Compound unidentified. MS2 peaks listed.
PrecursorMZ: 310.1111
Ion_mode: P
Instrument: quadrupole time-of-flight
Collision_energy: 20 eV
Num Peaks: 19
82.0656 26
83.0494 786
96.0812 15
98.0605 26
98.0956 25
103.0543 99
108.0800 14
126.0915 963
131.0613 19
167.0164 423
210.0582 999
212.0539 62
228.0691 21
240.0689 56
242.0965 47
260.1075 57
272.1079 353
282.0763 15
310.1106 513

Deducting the [M+H]+ adduct from the precursor gives 310.1111 - 1.0073 = 309.1038 Da.
Mass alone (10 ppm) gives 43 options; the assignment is C15H19NO4S, error +1.1 ppm, RDBE 7.
Peak-by-peak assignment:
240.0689 C11H14NO3S+, loss of C4H6O
212.0539 C13H10NS+, loss of C2H10O4
210.0582 C10H12NO2S+, loss of C5H8O2
167.0164 C8H7O2S+, loss of C7H13NO2
126.0915 C7H12NO+, loss of C8H8O3S
103.0543 C8H7+, loss of C7H13NO4S
83.0494 C5H7O+, loss of C10H13NO3S
On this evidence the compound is 6-(4-ethenylbenzenesulfonyl)-2,9-dioxa-6-azaspiro[4.5]decane (C15H19NO4S), SMILES C=Cc1ccc(S(=O)(=O)N2CCOCC23CCOC3)cc1.
